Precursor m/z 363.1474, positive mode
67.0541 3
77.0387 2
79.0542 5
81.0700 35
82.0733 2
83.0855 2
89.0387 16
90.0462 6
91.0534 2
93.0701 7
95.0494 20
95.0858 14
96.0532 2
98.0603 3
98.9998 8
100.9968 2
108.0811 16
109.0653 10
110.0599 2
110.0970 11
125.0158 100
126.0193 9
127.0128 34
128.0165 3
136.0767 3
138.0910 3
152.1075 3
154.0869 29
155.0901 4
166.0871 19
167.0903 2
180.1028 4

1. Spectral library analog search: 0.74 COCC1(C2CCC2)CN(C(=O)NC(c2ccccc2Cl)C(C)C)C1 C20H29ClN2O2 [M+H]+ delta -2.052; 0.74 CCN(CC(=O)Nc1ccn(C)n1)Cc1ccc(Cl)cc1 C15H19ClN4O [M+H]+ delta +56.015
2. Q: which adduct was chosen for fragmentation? [M+H]+
3. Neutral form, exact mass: 362.1397
4. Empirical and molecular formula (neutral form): C19H23ClN2O3
5. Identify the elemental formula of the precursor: C19H24ClN2O3+
6. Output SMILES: CN(Cc1cccc(Cl)c1)C(=O)CCN1C(=O)C2CCCCC2C1=O
7. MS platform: Bruker timsTOF Pro 2
8. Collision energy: 60 eV
9. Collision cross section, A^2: 187.3
